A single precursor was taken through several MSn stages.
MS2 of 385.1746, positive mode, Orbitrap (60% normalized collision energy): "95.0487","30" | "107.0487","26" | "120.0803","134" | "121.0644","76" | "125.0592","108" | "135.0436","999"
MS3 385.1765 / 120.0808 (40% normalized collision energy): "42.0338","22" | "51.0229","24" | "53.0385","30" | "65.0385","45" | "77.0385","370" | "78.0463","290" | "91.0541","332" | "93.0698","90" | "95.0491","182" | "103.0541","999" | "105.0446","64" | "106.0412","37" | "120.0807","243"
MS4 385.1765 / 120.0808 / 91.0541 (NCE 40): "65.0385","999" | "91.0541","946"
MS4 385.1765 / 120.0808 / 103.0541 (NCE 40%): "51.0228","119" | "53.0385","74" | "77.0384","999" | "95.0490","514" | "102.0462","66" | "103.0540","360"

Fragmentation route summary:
C21H25N2O5+, minus C13H15NO5 gives C8H10N+, minus CH3N gives C7H7+
C21H25N2O5+, minus C13H15NO5 gives C8H10N+, minus H3N gives C8H7+
Adduct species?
[M+H]+
Give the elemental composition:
C21H24N2O5
Structure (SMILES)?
c1(OC)cccc(C(=O)NCCC(=O)NC(Cc2ccccc2)C(=O)OC)c1
